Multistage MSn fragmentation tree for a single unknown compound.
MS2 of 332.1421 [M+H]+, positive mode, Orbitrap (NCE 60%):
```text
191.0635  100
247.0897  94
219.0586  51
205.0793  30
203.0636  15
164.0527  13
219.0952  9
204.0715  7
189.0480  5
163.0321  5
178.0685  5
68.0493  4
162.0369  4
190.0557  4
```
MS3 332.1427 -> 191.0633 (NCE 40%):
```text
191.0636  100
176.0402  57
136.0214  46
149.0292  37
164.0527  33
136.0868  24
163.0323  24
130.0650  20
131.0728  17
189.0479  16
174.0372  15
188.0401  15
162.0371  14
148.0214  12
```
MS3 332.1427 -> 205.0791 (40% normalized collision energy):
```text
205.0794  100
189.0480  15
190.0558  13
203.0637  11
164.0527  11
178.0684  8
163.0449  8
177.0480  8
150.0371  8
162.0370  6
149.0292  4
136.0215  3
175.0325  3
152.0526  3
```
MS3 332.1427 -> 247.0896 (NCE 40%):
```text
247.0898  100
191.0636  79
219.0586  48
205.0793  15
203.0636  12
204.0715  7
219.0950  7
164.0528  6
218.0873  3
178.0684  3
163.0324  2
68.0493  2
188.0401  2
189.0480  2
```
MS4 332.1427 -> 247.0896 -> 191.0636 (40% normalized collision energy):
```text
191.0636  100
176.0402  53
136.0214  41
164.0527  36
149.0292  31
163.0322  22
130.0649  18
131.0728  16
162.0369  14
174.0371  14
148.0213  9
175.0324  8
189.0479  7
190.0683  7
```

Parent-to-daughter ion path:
C17H22N3O2S+ -(C7H11NO2)-> C10H11N2S+
C17H22N3O2S+ -(C6H9NO2)-> C11H13N2S+
C17H22N3O2S+ -(C4H7NO)-> C13H15N2OS+ -(C3H4O)-> C10H11N2S+
{"formula": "C17H21N3O2S", "smiles": "CCc1cccc2sc(N3CCOC(C(=O)NC4CC4)C3)nc12"}
